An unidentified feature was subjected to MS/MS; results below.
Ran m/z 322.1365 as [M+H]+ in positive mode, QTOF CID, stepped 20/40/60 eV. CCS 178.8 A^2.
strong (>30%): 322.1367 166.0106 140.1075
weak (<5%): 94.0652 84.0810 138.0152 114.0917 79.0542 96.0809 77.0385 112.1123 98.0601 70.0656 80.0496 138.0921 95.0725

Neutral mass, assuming [M+H]+: 322.1365 - 1.0073 = 321.1292 Da.
Considering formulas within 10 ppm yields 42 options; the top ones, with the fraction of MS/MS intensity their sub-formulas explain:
C11H23N5O2S2 -0.3 ppm, 98%
C16H17F2N3O2 +1.1 ppm, 98%
C11H15N9O3 -1.7 ppm, 95%
C10H19N5O7 +2.4 ppm, 98%
C9H14F3N9O +5.9 ppm, 67%
C16H17F2N3O2 and C10H19N5O7 tie on the fragments. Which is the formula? C16H17F2N3O2 (+1.1 ppm, RDBE 9).
Assign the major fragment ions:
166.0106 C8H2F2NO+, loss of C8H16N2O
140.1075 C8H14NO+, loss of C8H4F2N2O
138.0152 C7H2F2N+, loss of C9H16N2O2
114.0917 C6H12NO+, loss of C10H6F2N2O
94.0652 C6H8N+, loss of C10H10F2N2O2
84.0810 C5H10N+, loss of C11H8F2N2O2
79.0542 C6H7+, loss of C10H11F2N3O2
Cleaved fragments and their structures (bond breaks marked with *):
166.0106 *C(=O)c1c(F)cc(C#N)cc1F
140.1075 *CC1CN(C2CC2)CCO1
138.0152 *c1c(F)cc(C#N)cc1F
114.0917 *CN(CCO*)C1CC1
Verdict: 4-cyano-N-[(4-cyclopropylmorpholin-2-yl)methyl]-2,6-difluorobenzamide, formula C16H17F2N3O2, SMILES N#Cc1cc(F)c(C(=O)NCC2CN(C3CC3)CCO2)c(F)c1.
